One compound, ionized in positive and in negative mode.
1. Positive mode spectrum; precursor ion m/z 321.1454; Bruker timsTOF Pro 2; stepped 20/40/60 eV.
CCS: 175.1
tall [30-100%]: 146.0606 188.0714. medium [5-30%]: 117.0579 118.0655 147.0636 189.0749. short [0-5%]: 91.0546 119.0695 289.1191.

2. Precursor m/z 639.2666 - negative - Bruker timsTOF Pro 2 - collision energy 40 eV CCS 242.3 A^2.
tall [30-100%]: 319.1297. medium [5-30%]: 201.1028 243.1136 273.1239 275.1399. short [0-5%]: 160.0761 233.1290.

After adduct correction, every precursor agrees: 320.1381 from 321.1454 as [M+H]+, 320.1369 from 639.2666 as [2M-H]-.
Formula: C16H20N2O5
Fragments: from the [M+H]+ precursor, 188.0714 C11H10NO2+; 146.0606 C9H8NO+; 118.0655 C8H8N+; 117.0579 C8H7N+; 91.0546 C7H7+
Smiles: COCCN(CC(=O)O)C(=O)c1ccc2c(c1)CCN2C(C)=O
